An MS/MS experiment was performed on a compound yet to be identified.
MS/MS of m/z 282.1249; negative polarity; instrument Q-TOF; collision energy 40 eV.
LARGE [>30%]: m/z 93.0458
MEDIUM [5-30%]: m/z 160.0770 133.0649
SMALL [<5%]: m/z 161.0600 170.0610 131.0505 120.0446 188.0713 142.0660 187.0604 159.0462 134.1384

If [M-H]- is correct, the neutral compound is 282.1249 + 1.0073 = 283.1322 Da.
22 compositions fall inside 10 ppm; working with C16H17N3O2 (+0.4 ppm; RDBE 10).
Working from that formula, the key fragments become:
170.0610 C11H8NO-, loss of C5H8N2O
160.0770 C10H10NO-, loss of C6H6N2O
133.0649 C9H9O-, loss of C7H7N3O
131.0505 C9H7O-, loss of C7H9N3O
93.0458 C5H5N2-, loss of C11H11NO2
Explained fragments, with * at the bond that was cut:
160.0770 *CCCNC(=O)c1ccccc1
93.0458 *Nc1cccnc1
The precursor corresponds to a C16H17N3O2 species with structure O=C(CCCNC(=O)c1ccccc1)Nc1cccnc1.
